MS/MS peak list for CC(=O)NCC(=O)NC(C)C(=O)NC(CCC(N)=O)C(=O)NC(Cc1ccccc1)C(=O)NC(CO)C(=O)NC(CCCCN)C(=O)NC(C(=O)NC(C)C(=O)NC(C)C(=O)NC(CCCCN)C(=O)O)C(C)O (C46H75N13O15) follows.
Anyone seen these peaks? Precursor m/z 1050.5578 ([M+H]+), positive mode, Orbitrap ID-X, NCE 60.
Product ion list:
# mz I(rel)
84.081 100
129.102 65
84.044 52
120.081 49
101.071 37
171.076 36
